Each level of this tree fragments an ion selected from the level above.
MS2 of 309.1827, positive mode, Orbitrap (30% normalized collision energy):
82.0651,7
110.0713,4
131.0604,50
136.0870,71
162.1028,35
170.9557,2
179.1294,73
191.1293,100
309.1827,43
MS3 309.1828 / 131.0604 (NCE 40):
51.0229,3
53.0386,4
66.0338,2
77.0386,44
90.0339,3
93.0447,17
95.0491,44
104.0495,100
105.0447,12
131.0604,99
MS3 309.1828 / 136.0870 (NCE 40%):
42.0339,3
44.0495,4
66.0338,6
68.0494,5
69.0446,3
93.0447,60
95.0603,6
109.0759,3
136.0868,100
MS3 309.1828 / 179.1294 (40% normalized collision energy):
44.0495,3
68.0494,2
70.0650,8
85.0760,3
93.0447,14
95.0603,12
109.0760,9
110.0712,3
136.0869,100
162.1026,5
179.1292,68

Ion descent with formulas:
C17H21N6+, minus C9H14N4 gives C8H7N2+
C17H21N6+, minus C10H11N3 gives C7H10N3+
C17H21N6+, minus C8H6N2 gives C9H15N4+
ADDUCT	[M+H]+
FORMULA	C17H20N6
SMILES	c1(N2CCN(Cc3nc4ccccc4[nH]3)CC2)ccnc(C)n1
